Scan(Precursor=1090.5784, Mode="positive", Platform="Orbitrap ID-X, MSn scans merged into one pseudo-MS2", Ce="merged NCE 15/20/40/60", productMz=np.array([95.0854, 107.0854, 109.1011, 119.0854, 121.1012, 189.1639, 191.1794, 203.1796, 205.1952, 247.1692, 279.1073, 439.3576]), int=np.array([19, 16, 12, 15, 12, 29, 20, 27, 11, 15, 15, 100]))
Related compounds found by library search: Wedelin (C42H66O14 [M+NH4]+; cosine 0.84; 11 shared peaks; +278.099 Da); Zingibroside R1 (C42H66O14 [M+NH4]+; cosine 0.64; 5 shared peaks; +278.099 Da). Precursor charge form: [M+NH4]+. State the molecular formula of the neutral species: C53H84O22. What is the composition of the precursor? C53H88NO22+. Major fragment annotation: 279.1073 C11H19O8+. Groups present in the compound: carboxylic acid, ester, alcohol, glycoside. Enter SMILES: CC1OC(OC2C(O)COC(OC3C(OC4CCC5(C)C(CCC6(C)C5CC=C5C7CC(C)(C)CCC7(C(=O)OC7OC(CO)C(O)C(O)C7O)CCC56C)C4(C)C)OC(C(=O)O)C(O)C3O)C2O)C(O)C(O)C1O.
